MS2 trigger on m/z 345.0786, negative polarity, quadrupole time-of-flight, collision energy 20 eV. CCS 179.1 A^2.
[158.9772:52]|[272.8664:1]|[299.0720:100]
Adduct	[M+HCOO]-
Neutral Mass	300.0796
Formula	C14H18Cl2N2O
Fragments	299.0720 C14H17Cl2N2O-, 158.9772 C7H5Cl2-
Neutral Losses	CH2O2 (formic acid from the adduct) to 299.0720
Smiles	CC1(NC(=O)Cc2cc(Cl)cc(Cl)c2)CCNCC1
Name	2-(3,5-dichlorophenyl)-N-(4-methylpiperidin-4-yl)acetamide
